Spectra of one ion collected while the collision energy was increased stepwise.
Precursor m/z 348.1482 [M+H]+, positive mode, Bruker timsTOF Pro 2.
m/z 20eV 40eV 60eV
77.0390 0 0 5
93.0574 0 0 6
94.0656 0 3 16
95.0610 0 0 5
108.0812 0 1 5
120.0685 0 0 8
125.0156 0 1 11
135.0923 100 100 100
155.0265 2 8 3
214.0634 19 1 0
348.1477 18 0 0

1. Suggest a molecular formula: C18H22ClN3O2
2. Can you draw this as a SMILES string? COc1cccc(Cl)c1CC(=O)N(C)C1CCCc2c1cnn2C
